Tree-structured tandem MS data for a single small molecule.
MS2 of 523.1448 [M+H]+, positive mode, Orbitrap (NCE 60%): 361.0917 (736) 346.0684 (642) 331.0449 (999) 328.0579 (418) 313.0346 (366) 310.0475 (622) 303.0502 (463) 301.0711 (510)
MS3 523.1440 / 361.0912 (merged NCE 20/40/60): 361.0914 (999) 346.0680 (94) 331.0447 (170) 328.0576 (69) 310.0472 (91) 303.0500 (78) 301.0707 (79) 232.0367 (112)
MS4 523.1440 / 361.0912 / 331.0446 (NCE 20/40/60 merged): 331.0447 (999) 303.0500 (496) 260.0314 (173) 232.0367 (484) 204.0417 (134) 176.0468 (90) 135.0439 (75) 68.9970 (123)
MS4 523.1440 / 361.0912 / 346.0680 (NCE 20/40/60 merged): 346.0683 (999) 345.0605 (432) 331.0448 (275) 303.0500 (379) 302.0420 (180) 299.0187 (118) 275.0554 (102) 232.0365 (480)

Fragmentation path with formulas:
C24H27O13+, minus C6H10O5 gives C18H17O8+, minus C2H6 gives C16H11O8+
C24H27O13+, minus C6H10O5 gives C18H17O8+, minus CH3 gives C17H14O8+
Question: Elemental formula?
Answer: C24H26O13
Question: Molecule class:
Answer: Phenylpropanoids and polyketides > Isoflavonoids
Question: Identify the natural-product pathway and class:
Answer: Shikimates and Phenylpropanoids / Isoflavonoids
Question: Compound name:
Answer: Iridin
Question: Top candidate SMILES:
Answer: COc1cc(-c2coc3cc(OC4OC(CO)C(O)C(O)C4O)c(OC)c(O)c3c2=O)cc(O)c1OC
